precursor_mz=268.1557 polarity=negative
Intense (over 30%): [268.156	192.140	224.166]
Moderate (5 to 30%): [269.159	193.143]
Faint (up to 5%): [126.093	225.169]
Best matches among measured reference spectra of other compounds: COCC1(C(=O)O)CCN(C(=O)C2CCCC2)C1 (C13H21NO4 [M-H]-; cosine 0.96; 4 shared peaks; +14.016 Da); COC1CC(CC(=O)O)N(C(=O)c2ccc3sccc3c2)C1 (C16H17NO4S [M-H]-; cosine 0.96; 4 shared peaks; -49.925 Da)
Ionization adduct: [M-H]-
Possible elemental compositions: C14H23NO4 (+1.0 ppm), C15H19N5 (-4.0 ppm), C9H24ClN5O2 (+4.2 ppm), C8H24N5O3P (+4.8 ppm), C7H20FN7O3 (+6.7 ppm); 10 CHNOPSFCl formulas within 10 ppm
Which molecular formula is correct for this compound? C14H23NO4
Calculated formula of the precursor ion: C14H22NO4-
Main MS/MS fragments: 224.166 C13H22NO2-; 192.140 C12H18NO-; 126.093 C7H12NO-
Structure, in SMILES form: COCC1(C(=O)O)CCN(C(=O)C2(C)CCCC2)C1
MS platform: Bruker timsTOF Pro 2
Which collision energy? 20 eV
CCS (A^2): 168.3
